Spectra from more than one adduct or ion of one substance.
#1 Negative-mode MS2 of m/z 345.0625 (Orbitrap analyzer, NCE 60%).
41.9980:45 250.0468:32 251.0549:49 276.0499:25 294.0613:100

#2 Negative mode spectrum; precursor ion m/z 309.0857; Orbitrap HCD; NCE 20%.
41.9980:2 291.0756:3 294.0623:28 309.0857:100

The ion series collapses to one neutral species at 310.0931 from 345.0625 as [M+Cl]-; 310.0930 from 309.0857 as [M-H]-.
{"formula": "C15H13F3N2O2", "fragments": "from the [M-H]- precursor, 294.0623 C14H9F3N2O2-", "smiles": "COc1ccc(Nc2cccc(C(F)(F)F)c2)c(C(N)=O)c1"}
